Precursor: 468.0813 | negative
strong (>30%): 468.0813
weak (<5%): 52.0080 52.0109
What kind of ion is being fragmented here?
[M-H]-
Which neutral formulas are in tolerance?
C20H17FN7O2PS (-0.1 ppm), C23H18Cl2FN5O (+2.8 ppm), C19H16N7O6P (-3.0 ppm), C22H19ClF3NO5 (-3.9 ppm); 185 CHNOPSFCl formulas within 5 ppm
Composition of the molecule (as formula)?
C22H19ClF3NO5
MS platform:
Orbitrap ID-X
Energy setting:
NCE 20
